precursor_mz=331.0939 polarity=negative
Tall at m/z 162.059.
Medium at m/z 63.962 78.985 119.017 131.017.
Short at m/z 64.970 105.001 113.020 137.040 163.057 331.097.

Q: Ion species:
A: [M-H]-
Q: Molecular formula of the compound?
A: C14H18F2N2O3S
Q: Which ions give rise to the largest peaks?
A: 162.059 C6H12NO2S-; 131.017 C5H7O2S-; 63.962 O2S-
Q: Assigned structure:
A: CN1CCS(=O)(=O)CC1CC(=O)NCc1cc(F)ccc1F
Q: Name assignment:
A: N-[(2,5-difluorophenyl)methyl]-2-(4-methyl-1,1-dioxo-1lambda6-thiomorpholin-3-yl)acetamide
Q: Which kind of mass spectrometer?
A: Bruker timsTOF Pro 2
Q: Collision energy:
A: stepped 20/40/60 eV
Q: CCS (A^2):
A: 172.6
